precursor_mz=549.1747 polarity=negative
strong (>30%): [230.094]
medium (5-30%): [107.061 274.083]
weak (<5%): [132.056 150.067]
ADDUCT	[2M-H]-
FORMULA	C13H13N3O4
FRAGMENTS	274.083 C13H12N3O4-, 230.094 C12H12N3O2-, 150.067 C7H8N3O-, 107.061 C6H7N2-
SMILES	C1CC1c1cc(C(=O)NCc2ccc(C(=O)O)o2)n[nH]1
NAME	5-{[(5-cyclopropyl-1H-pyrazol-3-yl)formamido]methyl}furan-2-carboxylic acid
INSTRUMENT	Bruker timsTOF Pro 2
COLLISION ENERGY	40 eV
CCS	230.4
